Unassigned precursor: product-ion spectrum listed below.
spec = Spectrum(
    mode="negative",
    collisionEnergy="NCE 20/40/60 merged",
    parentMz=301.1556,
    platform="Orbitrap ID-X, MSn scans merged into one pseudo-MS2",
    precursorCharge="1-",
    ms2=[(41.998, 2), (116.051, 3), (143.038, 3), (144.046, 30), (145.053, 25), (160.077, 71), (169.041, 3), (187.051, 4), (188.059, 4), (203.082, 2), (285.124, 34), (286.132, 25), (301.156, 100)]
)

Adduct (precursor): [M-H]-
Assigned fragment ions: 286.132 C16H18N2O3-; 285.124 C16H17N2O3-; 160.077 C10H10NO-; 145.053 C9H7NO-; 144.046 C9H6NO-
What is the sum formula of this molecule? C17H22N2O3
Which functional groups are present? amide, lactam, alcohol, benzene ring
Annotated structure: CC1(C)C(=O)Nc2ccc(C(=O)NC3CCC(O)CC3)cc21
